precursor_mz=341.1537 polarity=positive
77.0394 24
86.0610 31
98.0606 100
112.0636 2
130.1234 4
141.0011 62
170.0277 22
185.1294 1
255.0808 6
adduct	[M+H]+
formula	C16H24N2O4S
precursor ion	C16H25N2O4S+
fragments	255.0808 C11H15N2O3S+; 170.0277 C7H8NO2S+; 141.0011 C6H5O2S+; 130.1234 C7H16NO+; 98.0606 C5H8NO+; 86.0610 C4H8NO+; 77.0394 C6H5+
smiles	CCC1(C)COCCN1C(=O)CCNS(=O)(=O)c1ccccc1
instrument	Bruker timsTOF Pro 2
collision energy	40 eV
ccs	177.9
